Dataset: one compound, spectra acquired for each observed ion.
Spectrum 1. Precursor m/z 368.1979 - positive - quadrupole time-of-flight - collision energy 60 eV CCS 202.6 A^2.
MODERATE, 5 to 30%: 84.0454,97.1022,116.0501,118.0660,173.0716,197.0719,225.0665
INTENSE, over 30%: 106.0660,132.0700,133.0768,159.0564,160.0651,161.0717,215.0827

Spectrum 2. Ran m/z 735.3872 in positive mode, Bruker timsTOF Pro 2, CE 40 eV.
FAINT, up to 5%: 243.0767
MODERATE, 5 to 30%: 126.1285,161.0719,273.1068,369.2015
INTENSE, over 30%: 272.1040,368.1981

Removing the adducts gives 367.1906 from 368.1979 as [M+H]+; 367.1900 from 735.3872 as [2M+H]+.
FORMULA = C21H25N3O3
FRAGMENTS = from the [M+H]+ precursor, 215.0827 C12H11N2O2+; 161.0717 C9H9N2O+; 160.0651 C9H8N2O+; 159.0564 C9H7N2O+; 133.0768 C8H9N2+
SMILES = CC1CCC(N2CC(C(=O)Nc3ccc(-c4cnco4)cc3)CC2=O)CC1
